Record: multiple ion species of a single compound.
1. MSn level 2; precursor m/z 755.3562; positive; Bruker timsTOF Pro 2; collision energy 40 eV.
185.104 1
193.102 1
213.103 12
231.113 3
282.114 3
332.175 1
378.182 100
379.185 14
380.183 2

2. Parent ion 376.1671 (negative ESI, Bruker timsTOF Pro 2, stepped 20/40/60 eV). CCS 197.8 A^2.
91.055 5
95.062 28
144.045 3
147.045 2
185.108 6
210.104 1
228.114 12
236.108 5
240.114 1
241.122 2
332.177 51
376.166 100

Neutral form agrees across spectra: 377.1745 from 755.3562 as [2M+H]+; 377.1744 from 376.1671 as [M-H]-.
FORMULA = C22H23N3O3
FRAGMENTS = from the [2M+H]+ precursor, 378.182 C22H24N3O3+; 282.114 C17H16NO3+; 213.103 C13H13N2O+
SMILES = Cc1cc(C)n(Cc2cccc(C(=O)NC(Cc3ccccc3)C(=O)O)c2)n1
